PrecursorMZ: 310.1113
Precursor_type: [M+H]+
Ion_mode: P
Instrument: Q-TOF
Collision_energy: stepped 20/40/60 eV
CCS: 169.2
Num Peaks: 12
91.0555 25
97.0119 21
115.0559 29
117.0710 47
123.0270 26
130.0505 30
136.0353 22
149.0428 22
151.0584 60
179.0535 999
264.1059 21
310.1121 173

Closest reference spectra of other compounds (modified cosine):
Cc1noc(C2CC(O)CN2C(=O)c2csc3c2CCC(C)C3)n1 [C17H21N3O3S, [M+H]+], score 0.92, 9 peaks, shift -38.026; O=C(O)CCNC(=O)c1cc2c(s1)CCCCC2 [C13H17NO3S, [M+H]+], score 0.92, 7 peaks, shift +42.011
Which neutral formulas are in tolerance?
C15H19NO4S (+1.8 ppm), C12H18ClF2N3O2 (-5.0 ppm), C7H15F4N5O4 (-6.4 ppm); 42 CHNOPSFCl formulas within 10 ppm
Based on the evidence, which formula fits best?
C15H19NO4S
What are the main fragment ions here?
179.0535 C10H11OS+; 151.0584 C9H11S+
Can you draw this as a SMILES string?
C1CN(C(=O)c2csc3c2CCC(C)C3)CC(C(=O)O)O1
